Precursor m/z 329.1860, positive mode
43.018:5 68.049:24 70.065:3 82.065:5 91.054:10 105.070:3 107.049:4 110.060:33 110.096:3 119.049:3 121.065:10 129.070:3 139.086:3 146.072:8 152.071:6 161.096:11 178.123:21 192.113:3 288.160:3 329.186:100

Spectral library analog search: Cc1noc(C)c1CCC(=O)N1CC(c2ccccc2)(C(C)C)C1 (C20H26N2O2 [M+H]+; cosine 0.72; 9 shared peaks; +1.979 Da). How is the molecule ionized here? [M+H]+. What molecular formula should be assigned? C19H24N2O3. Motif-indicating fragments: 91.054 = benzyl/tropylium. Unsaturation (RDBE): 9. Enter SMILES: c1cc(C2CCN(C(=O)CCc3c(C)noc3C)C2)ccc1OC. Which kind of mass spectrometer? Orbitrap ID-X. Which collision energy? NCE 15/20/30/60 merged.
